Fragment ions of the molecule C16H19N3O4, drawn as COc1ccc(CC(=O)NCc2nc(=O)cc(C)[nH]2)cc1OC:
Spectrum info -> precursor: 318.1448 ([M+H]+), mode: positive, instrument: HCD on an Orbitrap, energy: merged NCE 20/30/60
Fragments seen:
84.044 = 42 / 107.049 = 49 / 108.057 = 29 / 111.055 = 353 / 140.082 = 999 / 151.075 = 633 / 300.134 = 89 / 318.145 = 473
